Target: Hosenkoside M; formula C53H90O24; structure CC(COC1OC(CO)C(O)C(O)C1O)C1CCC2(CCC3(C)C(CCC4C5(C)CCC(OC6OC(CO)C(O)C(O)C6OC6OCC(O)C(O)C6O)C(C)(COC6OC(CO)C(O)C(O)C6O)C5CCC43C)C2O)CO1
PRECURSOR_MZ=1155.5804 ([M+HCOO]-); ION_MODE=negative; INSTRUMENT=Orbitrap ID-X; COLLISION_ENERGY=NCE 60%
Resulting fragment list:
(59.0136,175), (71.0137,954), (73.0293,389), (83.0137,263), (85.0294,696), (87.0086,103), (89.0243,181), (95.0138,149), (99.0087,143), (101.0244,999), (111.0087,113), (113.0245,505)
